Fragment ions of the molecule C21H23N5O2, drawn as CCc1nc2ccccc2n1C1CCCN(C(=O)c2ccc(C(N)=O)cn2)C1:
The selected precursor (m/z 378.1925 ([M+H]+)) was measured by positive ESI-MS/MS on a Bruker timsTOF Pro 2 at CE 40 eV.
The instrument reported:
masses = { 121.0401,149.0350,232.1086,178.0615,139.0507,78.0346,147.0921,167.0456,123.0561,110.0605 };
heights = { 100,58,55,25,12,8,7,5,4,4 };
